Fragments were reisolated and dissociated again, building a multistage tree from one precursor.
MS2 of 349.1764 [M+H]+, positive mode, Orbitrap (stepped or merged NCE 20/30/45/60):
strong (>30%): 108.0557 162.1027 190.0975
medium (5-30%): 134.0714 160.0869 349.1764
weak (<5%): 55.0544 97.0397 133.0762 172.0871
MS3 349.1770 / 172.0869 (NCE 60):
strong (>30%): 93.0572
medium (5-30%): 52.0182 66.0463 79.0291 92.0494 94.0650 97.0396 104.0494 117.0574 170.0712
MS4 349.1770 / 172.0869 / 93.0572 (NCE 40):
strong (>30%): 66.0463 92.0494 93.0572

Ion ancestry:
C19H21N6O+, minus C9H11N3O gives C10H10N3+, minus C4H3N2 gives C6H7N+
Identify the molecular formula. C19H20N6O. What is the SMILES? O=C(Nc1ccc(-c2cnc[nH]2)cc1)C1CCN(c2cnccn2)CC1.
